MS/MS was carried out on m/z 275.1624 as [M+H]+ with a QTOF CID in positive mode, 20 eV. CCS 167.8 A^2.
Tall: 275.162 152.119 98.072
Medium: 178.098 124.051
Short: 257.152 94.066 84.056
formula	C13H18N6O
smiles	Cn1ccc(NC(=O)Nc2cc(C3CCCC3)[nH]n2)n1
